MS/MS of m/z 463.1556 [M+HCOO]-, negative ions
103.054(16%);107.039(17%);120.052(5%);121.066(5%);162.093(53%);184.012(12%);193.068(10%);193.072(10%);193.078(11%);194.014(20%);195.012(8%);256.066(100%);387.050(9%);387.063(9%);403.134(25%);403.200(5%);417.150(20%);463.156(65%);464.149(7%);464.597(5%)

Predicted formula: C21H26N2O5S
Fragmentation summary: 417.150 C21H25N2O5S-; 403.134 C20H23N2O5S-; 256.066 C11H14NO4S-; 195.012 C9H7O3S-; 162.093 C10H12NO-; 121.066 C8H9O-; 107.039 C6H5NO-; 103.054 C8H7-
Which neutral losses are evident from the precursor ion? CH2O2 (formic acid from the adduct) to 417.150
Assigned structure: c1(S(=O)(=O)N2CC(C)(C)Oc3ccccc32)cc(CCNC(C)=O)ccc1OC
Which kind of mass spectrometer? Bruker timsTOF Pro 2
Energy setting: stepped 20/40/60 eV
CCS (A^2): 201.9
